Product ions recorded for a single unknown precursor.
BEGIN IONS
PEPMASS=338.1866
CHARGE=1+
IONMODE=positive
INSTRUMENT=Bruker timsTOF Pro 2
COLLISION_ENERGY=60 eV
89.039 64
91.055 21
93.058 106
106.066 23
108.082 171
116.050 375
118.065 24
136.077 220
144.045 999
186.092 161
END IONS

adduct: [M+H]+
formula: C20H23N3O2
smiles: CCCn1cc(C(=O)NCc2c(C)cc(C)[nH]c2=O)c2ccccc21
